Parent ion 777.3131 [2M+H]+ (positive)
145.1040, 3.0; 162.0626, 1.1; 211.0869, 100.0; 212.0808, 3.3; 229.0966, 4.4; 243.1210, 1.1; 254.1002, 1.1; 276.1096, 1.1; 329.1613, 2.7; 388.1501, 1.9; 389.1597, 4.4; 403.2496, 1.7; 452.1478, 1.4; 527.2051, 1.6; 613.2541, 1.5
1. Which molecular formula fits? C22H20N4O3
2. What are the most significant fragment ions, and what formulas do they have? 389.1597 C22H21N4O3+; 212.0808 C12H10N3O+; 211.0869 C13H11N2O+
3. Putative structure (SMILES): CC1Oc2ccc(NC(=O)c3cc(C4CC4)nn3-c3ccccc3)cc2NC1=O
4. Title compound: 3-cyclopropyl-N-(2-methyl-3-oxo-3,4-dihydro-2H-1,4-benzoxazin-6-yl)-1-phenyl-1H-pyrazole-5-carboxamide
5. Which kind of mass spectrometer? Bruker timsTOF Pro 2
6. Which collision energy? 60 eV
7. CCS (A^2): 275.9
